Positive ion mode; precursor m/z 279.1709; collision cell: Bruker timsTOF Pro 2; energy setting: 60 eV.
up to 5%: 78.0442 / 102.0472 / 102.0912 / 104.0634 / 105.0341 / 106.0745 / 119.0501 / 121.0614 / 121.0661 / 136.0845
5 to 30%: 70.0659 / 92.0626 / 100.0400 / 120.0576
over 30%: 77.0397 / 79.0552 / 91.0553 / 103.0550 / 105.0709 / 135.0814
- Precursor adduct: [M+H]+
- Calc. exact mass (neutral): 278.1630
- Precursor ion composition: C15H23N2O3+
- Which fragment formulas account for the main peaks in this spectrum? 135.0814 C9H11O+, 91.0553 C7H7+, 77.0397 C6H5+
- Formula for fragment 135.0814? C9H11O+
- Anyone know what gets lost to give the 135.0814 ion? C6H12N2O2
- Characteristic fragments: 91.0553 = benzyl/tropylium, 77.0397 = phenyl, 70.0659 = pyrrolinium (proline/pyrrolidine immonium)
- Formula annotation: C15H22N2O3
- What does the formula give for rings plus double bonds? 6
- Notes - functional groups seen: methoxy; urea; benzene ring; pyrrolidine
- 2D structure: COc1cc(C)cc(CNC(=O)N2CCC(OC)C2)c1
